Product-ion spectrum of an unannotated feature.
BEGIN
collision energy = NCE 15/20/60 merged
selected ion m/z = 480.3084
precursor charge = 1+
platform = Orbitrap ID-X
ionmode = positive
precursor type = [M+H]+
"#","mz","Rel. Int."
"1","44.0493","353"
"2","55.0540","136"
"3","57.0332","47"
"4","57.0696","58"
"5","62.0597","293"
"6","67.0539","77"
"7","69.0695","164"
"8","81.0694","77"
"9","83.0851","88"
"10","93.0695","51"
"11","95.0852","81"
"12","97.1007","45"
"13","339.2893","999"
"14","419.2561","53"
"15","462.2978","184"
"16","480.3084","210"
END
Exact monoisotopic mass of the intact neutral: 479.3012
Which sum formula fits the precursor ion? C23H47NO7P+
Key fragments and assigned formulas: 339.2893 C21H39O3+; 62.0597 C2H8NO+; 44.0493 C2H6N+
Can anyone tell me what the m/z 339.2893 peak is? C21H39O3+
Diagnostic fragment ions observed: 57.0696 = butyl cation
Which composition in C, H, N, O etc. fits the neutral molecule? C23H46NO7P
Substructures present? ester, alcohol, primary amine, phosphate, long alkyl chain
Output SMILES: CCCCCCCCC=CCCCCCCCC(=O)OCC(O)COP(=O)(O)OCCN
Best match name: LPE 18:1
